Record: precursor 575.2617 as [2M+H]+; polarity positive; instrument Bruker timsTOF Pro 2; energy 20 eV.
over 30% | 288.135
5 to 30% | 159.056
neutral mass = 287.1270
formula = C15H17N3O3
fragments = 288.135 C15H18N3O3+; 159.056 C9H7N2O+
groups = ester; amide; benzene ring; pyrrolidine; imidazole
smiles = Cn1cnc2cc(C(=O)OCC(=O)N3CCCC3)ccc21
